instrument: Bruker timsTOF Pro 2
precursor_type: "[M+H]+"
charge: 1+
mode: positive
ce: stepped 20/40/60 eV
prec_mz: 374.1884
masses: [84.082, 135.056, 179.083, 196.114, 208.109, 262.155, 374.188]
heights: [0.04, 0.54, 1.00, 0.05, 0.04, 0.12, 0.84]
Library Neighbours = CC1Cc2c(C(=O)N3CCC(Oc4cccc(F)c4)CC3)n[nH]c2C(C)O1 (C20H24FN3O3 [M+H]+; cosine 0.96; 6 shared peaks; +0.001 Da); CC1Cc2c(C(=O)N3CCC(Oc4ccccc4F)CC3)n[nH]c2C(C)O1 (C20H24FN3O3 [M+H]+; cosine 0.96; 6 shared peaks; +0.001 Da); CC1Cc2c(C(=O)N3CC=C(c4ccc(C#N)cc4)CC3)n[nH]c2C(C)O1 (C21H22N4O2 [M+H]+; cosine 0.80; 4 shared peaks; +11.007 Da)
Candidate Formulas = C20H24FN3O3 (+2.6 ppm), C15H30F3N3S2 (-5.9 ppm), C16H33Cl2NO4 (+6.6 ppm); 67 CHNOPSFCl formulas within 10 ppm
Formula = C20H24FN3O3
Precursor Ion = C20H25FN3O3+
Diagnostic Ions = 84.082 = tetrahydropyridinium (piperidine type)
Name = rac-1-[(5R,7S)-5,7-dimethyl-1H,4H,5H,7H-pyrano[3,4-c]pyrazole-3-carbonyl]-4-(4-fluorophenoxy)piperidine
Smiles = C1(C)Cc2c(C(=O)N3CCC(Oc4ccc(F)cc4)CC3)n[nH]c2C(C)O1
